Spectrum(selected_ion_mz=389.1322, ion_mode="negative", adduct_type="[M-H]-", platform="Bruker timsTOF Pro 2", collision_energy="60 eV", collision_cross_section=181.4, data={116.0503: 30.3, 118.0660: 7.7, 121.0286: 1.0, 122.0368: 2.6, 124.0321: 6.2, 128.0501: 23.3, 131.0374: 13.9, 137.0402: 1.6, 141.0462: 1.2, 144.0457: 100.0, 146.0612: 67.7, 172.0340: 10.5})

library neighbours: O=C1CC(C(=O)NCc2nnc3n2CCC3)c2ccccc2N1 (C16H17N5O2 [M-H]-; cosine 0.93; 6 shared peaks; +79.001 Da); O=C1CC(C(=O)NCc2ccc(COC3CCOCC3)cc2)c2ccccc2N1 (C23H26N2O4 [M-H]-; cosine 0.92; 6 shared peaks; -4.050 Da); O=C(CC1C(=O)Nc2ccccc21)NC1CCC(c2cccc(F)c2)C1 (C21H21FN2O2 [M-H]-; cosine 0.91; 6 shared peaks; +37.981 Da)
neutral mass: 390.1391
formula: C20H20F2N2O4
smiles: COc1ccc(CCNC(=O)C2CC(=O)Nc3ccccc32)cc1OC(F)F
name: N-{2-[3-(difluoromethoxy)-4-methoxyphenyl]ethyl}-2-oxo-1,2,3,4-tetrahydroquinoline-4-carboxamide
